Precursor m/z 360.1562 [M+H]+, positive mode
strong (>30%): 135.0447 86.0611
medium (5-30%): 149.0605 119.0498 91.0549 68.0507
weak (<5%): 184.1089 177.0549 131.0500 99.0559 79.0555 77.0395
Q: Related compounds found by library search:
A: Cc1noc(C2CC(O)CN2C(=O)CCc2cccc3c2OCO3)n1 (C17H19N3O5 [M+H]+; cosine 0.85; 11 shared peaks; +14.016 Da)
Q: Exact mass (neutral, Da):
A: 359.1481
Q: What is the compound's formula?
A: C18H21N3O5
Q: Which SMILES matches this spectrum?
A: c1ccc(CCC(=O)N2CC(O)CC2c2nc(CC)no2)c2c1OCO2
Q: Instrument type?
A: Bruker timsTOF Pro 2
Q: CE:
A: 40 eV
Q: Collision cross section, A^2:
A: 175.4
